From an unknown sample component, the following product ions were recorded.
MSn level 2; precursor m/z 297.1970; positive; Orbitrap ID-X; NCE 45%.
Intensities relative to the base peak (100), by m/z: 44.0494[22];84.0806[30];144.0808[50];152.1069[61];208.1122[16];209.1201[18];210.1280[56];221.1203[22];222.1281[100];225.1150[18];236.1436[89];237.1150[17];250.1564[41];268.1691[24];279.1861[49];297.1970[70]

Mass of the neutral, [M+H]+ basis: 297.1970 - 1.0073 = 296.1897 Da
Neutral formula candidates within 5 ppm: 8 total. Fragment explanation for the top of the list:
C16H25FN2O2 -1.0 ppm, 26%
C19H24N2O +2.9 ppm, 93%
C9H22F2N8O +4.3 ppm, 83%
Consensus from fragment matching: C19H24N2O (+2.9 ppm error, RDBE 9).
What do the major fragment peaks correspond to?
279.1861 C19H23N2+, loss of water (H2O)
236.1436 C17H18N+, loss of C2H7NO
222.1281 C16H16N+, loss of C3H9NO
210.1280 C15H16N+, loss of C4H9NO
152.1069 C9H14NO+, loss of C10H11N
144.0808 C10H10N+, loss of C9H15NO
84.0806 C5H10N+, loss of C14H15NO; tetrahydropyridinium (piperidine type)
Substructure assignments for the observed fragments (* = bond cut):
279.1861 *C1CC2(CC)CCCN3CCc4c(n1c1ccccc41)C32
The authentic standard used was 14-Isoeburnamine, C19H24N2O, SMILES CCC12CCCN3CCc4c(n(c5ccccc45)C(O)C1)C32.
